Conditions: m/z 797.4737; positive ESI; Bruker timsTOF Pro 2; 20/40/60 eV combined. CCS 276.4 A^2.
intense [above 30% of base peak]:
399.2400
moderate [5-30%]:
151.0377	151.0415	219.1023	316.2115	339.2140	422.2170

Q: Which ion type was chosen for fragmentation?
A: [2M+H]+
Q: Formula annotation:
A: C22H30N4O3
Q: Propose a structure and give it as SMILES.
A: CCc1nc(C2CCN(C(=O)c3ccc(OC4CCCC4)c(OC)c3)CC2)n[nH]1
